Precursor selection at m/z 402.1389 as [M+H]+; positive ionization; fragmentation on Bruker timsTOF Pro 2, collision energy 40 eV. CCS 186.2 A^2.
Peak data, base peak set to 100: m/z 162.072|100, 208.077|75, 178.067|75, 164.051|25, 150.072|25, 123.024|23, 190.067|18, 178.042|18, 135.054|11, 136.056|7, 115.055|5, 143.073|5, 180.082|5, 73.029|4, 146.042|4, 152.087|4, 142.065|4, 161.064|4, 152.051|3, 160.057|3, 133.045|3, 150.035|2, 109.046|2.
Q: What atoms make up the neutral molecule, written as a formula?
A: C21H21ClFN3O2
Q: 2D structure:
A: O=C(NCCc1c[nH]c2cc(Cl)ccc12)c1cc(F)ccc1N1CCOCC1
